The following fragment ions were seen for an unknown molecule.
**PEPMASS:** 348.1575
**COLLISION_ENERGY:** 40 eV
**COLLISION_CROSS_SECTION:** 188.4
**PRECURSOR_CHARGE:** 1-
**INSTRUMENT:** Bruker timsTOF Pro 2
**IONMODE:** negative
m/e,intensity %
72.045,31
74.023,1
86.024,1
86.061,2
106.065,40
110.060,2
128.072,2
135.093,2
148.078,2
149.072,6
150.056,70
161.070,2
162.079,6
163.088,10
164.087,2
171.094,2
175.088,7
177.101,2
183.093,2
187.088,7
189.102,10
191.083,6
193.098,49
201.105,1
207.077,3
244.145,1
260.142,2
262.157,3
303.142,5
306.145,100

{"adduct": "[M-H]-", "neutral_mass": "349.1638", "fragments": "306.145 C15H20N3O4-; 193.098 C10H13N2O2-; 150.056 C8H8NO2-", "formula": "C17H23N3O5", "rdbe": "8", "groups": "carboxylic acid; amide; pyridine; morpholine", "smiles": "CCc1ccnc(C(=O)N2CCOC(CN(CC(=O)O)C(C)=O)C2)c1"}
